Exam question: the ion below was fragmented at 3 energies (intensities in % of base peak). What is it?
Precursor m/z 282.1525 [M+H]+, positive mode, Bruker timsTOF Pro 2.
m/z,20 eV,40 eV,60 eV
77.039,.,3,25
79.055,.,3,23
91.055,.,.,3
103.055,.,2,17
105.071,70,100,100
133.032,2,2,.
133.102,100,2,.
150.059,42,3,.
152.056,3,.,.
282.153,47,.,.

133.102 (C10H13+) is most intense at low collision energy but is overtaken by 105.071 (C8H9+) at high collision energy.
{"fragments": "150.059 C5H12NO2S+; 133.102 C10H13+; 105.071 C8H9+; 103.055 C8H7+; 79.055 C6H7+; 77.039 C6H5+", "formula": "C15H23NO2S", "smiles": "Cc1ccccc1CC(C)NCC1CCCS1(=O)=O"}
